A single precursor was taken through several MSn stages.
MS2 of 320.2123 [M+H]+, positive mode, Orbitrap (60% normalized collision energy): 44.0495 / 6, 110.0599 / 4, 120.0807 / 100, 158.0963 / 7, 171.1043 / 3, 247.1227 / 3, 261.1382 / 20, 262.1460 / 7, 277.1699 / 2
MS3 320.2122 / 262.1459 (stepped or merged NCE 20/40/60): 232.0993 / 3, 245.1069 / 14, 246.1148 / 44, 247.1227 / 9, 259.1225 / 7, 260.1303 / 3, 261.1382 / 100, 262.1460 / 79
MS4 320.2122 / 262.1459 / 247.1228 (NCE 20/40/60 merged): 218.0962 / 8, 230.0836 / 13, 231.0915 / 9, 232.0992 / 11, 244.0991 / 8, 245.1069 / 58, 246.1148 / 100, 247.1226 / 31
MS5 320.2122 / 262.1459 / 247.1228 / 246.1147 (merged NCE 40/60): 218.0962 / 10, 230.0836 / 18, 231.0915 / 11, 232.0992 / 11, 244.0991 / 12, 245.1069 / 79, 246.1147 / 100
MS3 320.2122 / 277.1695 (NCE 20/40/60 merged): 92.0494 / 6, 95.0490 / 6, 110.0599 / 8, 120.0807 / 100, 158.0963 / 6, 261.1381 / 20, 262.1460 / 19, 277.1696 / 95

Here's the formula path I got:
C21H26N3+, minus C3H8N gives C18H18N2+, minus CH3 gives C17H15N2+, minus H gives C17H14N2+
C21H26N3+, minus C2H5N gives C19H21N2+
Formula: C21H25N3
Name: Dimebolin
Smiles: Cc1ccc2c(c1)c1c(n2CCc2ccc(C)nc2)CCN(C)C1
